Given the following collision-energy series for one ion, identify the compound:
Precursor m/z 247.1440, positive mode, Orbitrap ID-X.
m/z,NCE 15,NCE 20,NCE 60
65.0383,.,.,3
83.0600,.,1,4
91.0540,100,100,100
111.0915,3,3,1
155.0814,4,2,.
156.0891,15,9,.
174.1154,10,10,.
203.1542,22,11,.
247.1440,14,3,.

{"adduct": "[M+H]+", "fragments": "203.1542 C13H19N2+; 174.1154 C11H14N2+; 156.0891 C7H12N2O2+; 91.0540 C7H7+", "formula": "C14H18N2O2", "smiles": "O=C(OCc1ccccc1)N1CCNCC12CC2"}
